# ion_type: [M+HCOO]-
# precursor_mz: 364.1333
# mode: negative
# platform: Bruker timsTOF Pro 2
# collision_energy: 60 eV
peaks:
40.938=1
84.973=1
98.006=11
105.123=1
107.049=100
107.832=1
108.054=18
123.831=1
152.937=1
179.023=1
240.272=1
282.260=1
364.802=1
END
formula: C16H21N3O2S
fragments: 107.049 C7H7O-; 98.006 C4H4NS-
smiles: Cc1ccc(OCC(C)NC(=O)NCc2nc(C)cs2)cc1
